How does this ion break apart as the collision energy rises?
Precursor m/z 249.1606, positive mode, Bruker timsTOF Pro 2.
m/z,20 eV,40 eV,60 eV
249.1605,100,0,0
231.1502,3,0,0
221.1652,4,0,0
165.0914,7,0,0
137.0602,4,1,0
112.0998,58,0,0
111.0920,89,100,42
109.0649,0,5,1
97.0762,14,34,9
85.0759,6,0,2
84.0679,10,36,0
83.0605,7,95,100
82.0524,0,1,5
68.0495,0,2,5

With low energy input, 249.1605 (C14H21N2O2+) is the prominent product ion; with high energy input, 83.0605 (C4H7N2+) is.
Adduct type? [M+H]+. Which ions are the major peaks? 112.0998 C6H12N2+, 111.0920 C6H11N2+, 97.0762 C5H9N2+, 84.0679 C4H8N2+, 83.0605 C4H7N2+. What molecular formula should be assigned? C14H20N2O2. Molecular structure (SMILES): CCc1ccc(C2COCCN2CCCC#N)o1.
